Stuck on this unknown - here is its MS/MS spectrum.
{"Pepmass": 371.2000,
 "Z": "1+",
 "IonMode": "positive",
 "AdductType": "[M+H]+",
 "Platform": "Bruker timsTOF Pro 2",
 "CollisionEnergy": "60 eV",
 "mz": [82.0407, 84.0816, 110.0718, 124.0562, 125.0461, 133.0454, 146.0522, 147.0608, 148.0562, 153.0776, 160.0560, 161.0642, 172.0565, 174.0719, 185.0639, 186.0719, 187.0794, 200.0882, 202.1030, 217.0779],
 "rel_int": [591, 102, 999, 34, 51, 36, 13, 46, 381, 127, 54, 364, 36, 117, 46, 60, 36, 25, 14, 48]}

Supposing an [M+H]+ ion, M works out to 371.2000 - 1.0073 = 370.1927 Da.
10 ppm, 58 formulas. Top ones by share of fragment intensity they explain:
C16H24F2N6O2 -0.4 ppm, 91%
C17H28FN4O2P -1.8 ppm, 91%
C19H23FN6O +2.7 ppm, 96%
C16H27FN6OS -6.4 ppm, 90%
The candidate C19H23FN6O wins on explained fragment intensity; error +2.7 ppm, RDBE 11.
Subformula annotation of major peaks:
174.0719 C11H9FN+, loss of C8H15N5O
161.0642 C10H8FN+, loss of C9H16N5O
153.0776 C6H9N4O+, loss of C13H15FN2
148.0562 C9H7FN+, loss of C10H17N5O
110.0718 C5H8N3+, loss of C14H16FN3O
ID: CCn1ncnc1CNC(=O)N1CCC(c2c[nH]c3ccc(F)cc23)CC1  FORMULA: C19H23FN6O
